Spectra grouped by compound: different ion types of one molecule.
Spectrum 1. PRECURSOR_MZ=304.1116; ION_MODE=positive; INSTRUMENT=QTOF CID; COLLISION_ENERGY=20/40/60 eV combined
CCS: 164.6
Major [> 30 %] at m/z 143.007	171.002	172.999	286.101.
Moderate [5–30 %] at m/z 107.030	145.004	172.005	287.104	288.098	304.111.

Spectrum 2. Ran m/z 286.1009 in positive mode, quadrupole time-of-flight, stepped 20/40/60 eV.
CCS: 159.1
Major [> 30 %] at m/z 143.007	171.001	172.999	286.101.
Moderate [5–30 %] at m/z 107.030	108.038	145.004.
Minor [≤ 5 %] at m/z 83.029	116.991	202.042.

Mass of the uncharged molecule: 303.1043 from 304.1116 as [M+H]+, 303.1042 from 286.1009 as [M+H-H2O]+.
Question: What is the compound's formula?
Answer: C14H19ClFNO3
Question: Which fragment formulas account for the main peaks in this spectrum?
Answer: from the [M+H]+ precursor, 286.101 C14H18ClFNO2+, 171.002 C8H5ClFO+, 143.007 C7H5ClF+, 107.030 C7H4F+
Question: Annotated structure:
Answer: Cc1cc(C(=O)N(C)CC(C)(CO)CO)c(Cl)cc1F
Question: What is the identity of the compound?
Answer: 2-chloro-4-fluoro-N-[3-hydroxy-2-(hydroxymethyl)-2-methylpropyl]-N,5-dimethylbenzamide
